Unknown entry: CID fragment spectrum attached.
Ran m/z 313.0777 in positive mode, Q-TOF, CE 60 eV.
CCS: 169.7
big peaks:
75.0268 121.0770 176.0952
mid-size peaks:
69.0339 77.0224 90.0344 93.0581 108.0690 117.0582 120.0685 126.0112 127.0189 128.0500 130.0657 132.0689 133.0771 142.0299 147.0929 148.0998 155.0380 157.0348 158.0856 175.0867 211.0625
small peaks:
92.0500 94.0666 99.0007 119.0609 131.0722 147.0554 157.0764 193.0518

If [M+H]+ is correct, the neutral compound is 313.0777 - 1.0073 = 312.0704 Da.
72 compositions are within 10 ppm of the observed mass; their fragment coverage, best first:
C12H13FN4O3S +3.8 ppm, 100%
C13H17N2O3PS +2.2 ppm, 99%
C10H10F2N8S -4.2 ppm, 99%
C14H17ClN2O2S +1.6 ppm, 97%
C12H16N4O2S2 -3.3 ppm, 96%
Although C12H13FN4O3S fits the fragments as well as C14H17ClN2O2S does, the formula is C14H17ClN2O2S (+1.6 ppm, RDBE 7).
Identify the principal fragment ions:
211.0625 C10H12ClN2O+, loss of C4H6OS
176.0952 C10H12N2O+, loss of C4H6ClOS
175.0867 C10H11N2O+, loss of C4H7ClOS
155.0380 C7H8ClN2+, loss of C7H10O2S
148.0998 C9H12N2+, loss of C5H6ClO2S
128.0500 C9H6N+, loss of C5H12ClNO2S
75.0268 C3H7S+, loss of C11H11ClN2O2
Record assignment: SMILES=CSC(C)C(=O)Nc1cc(N2CCCC2=O)ccc1Cl; formula=C14H17ClN2O2S
